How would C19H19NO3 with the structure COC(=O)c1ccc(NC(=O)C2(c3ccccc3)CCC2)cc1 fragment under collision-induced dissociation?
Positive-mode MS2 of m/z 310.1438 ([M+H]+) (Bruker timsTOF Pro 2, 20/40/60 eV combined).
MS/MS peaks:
+++ > 30 % | 91.0542, 103.0543, 117.0702, 131.0858, 310.1440
++ 5–30 % | 77.0386, 115.0544, 120.0448, 152.0711, 159.0809, 204.0800, 205.0880, 254.1177, 264.1019, 282.1125, 292.1335
+ ≤ 5 % | 93.0573, 129.0700, 232.1059
CCS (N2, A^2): 177.7
